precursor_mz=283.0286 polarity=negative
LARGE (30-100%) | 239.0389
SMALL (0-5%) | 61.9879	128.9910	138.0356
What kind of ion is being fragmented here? [M-H]-
Top-ranked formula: C12H10ClFN2O3
What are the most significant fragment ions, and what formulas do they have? 239.0389 C11H9ClFN2O-
SMILES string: O=C(O)C1=NN(Cc2ccc(F)cc2Cl)C(=O)CC1
Record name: 1-[(2-chloro-4-fluorophenyl)methyl]-6-oxo-1,4,5,6-tetrahydropyridazine-3-carboxylic acid
Instrument: Orbitrap ID-X, MSn scans merged into one pseudo-MS2
Which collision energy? merged NCE 15/20/40/60
